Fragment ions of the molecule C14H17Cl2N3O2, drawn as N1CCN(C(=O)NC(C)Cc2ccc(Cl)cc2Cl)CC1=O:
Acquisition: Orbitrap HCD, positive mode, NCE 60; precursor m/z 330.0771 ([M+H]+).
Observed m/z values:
large, > 30 %: 44.0493, 73.0757, 99.0550, 158.9763
medium, 5–30 %: 56.0492, 70.0284, 72.0441
small, ≤ 5 %: 42.0337, 70.0648, 87.0550, 101.0706
